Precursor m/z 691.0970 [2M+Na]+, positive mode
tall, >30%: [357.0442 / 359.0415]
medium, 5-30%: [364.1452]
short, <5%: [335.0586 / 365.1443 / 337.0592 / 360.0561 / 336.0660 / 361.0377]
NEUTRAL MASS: 334.0543
FORMULA: C16H15ClN2O2S
INSTRUMENT: Bruker timsTOF Pro 2
COLLISION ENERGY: 40 eV
CCS: 242.9
